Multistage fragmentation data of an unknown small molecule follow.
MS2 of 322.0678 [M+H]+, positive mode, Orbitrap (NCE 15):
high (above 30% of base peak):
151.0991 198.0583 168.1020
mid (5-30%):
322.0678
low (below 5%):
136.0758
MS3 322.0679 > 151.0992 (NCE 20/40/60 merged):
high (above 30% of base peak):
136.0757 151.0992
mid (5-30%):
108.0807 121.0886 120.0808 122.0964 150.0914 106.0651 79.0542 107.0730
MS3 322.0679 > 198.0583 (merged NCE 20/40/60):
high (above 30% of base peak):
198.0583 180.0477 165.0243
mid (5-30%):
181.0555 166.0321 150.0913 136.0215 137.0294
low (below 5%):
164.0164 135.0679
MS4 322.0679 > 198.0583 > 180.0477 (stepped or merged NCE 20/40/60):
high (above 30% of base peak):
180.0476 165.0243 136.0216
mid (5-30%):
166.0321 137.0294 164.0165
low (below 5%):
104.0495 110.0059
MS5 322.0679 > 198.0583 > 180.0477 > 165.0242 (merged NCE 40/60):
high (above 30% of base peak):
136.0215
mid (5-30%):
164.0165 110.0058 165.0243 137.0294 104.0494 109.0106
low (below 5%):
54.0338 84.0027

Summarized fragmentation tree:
C14H16N3O2S2+ -(C5H3N2OS2)-> C9H13NO+
C14H16N3O2S2+ -(C5H4N2S)-> C9H12NO2S+ -(H2O)-> C9H10NOS+ -(CH3)-> C8H7NOS+
Formula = C14H15N3O2S2
Smiles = COc1c(C)cnc(C[S+]([O-])c2nc3sccc3[nH]2)c1C
